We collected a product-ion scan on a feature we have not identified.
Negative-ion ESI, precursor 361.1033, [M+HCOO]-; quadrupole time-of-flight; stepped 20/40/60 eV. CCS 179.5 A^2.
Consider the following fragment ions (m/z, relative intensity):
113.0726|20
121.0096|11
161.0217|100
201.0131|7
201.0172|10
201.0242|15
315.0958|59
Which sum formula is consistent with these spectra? C14H15F3N2O3. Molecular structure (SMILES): NC(=O)C1CCN(C(=O)COc2ccc(C(F)(F)F)cc2)C1. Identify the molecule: 1-{2-[4-(trifluoromethyl)phenoxy]acetyl}pyrrolidine-3-carboxamide.
